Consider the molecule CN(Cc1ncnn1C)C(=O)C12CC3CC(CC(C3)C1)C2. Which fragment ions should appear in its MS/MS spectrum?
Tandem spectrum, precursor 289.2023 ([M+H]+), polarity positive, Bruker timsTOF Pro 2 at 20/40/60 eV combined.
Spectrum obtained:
77.039|0.03 79.054|0.05 [C6H7+] 93.070|0.08 [C7H9+] 107.086|0.05 [C8H11+] 135.117|1.00 [C10H15+] 289.203|0.15 [C16H25N4O+]
CCS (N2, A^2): 171.6
